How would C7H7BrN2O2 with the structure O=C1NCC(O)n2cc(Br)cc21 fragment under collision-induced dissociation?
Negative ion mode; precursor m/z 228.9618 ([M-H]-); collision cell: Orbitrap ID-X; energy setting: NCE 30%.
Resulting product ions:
41.9983 4
78.9188 40
84.0090 23
143.9456 100
198.9517 13
200.9674 31
210.9518 34
228.9624 64
